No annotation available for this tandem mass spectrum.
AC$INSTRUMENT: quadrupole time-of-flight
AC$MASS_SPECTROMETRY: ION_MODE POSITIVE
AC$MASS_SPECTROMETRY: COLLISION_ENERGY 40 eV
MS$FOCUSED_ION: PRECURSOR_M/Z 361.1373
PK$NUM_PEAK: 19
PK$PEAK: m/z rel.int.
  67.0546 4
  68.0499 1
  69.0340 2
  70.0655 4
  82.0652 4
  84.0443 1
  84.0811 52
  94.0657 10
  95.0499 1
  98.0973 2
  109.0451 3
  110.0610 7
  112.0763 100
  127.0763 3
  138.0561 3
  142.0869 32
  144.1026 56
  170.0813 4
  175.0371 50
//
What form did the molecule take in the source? [M+H]+. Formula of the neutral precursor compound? C16H19F3N2O4. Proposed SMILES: COC(=O)C1CCN(C(=O)NCc2ccc(OC(F)(F)F)cc2)CC1.
